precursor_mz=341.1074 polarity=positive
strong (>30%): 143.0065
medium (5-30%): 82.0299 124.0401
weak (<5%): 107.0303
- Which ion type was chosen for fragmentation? [M+H]+
- Assigned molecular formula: C16H18ClFN2O3
- Molecular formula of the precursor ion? C16H19ClFN2O3+
- MS2 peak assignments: 143.0065 C7H5ClF+
- Assigned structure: COCCN(Cc1ccc(F)cc1Cl)C(=O)c1c(C)noc1C
- Instrument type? Bruker timsTOF Pro 2
- Collision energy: 40 eV
